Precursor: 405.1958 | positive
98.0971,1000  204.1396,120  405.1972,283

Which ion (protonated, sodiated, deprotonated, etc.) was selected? [M+H]+. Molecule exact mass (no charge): 404.1882. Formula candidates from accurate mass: C20H28N4O3S (+0.8 ppm), C15H23F3N8O2 (-2.7 ppm), C20H25FN4O4 (+6.3 ppm), C18H27F3N4OS (+6.8 ppm); 114 CHNOPSFCl formulas within 10 ppm. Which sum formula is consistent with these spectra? C20H28N4O3S. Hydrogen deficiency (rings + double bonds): 9. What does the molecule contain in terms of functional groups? tertiary amine; sulfonamide; benzene ring; piperidine; imidazole. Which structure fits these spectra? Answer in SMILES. CN1CCC(Oc2ccc(CNS(=O)(=O)c3cn4c(n3)CCCC4)cc2)CC1. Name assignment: N-({4-[(1-methylpiperidin-4-yl)oxy]phenyl}methyl)-5H,6H,7H,8H-imidazo[1,2-a]pyridine-2-sulfonamide. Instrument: Bruker timsTOF Pro 2. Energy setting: 20 eV. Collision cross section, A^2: 192.9.
